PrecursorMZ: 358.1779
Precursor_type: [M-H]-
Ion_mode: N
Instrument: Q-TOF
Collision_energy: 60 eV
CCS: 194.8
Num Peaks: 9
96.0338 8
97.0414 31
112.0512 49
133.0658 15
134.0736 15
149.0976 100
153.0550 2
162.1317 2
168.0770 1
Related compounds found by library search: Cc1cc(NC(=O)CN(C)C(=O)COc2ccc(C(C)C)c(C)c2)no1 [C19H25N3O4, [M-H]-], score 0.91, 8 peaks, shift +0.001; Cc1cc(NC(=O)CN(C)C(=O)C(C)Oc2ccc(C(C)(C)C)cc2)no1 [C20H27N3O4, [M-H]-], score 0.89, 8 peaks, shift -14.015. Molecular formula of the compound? C19H25N3O4. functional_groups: amide, benzene ring. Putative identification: 2-(4-tert-butylphenoxy)-N-methyl-N-{[(5-methyl-1,2-oxazol-3-yl)carbamoyl]methyl}acetamide. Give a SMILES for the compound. Cc1cc(NC(=O)CN(C)C(=O)COc2ccc(C(C)(C)C)cc2)no1.
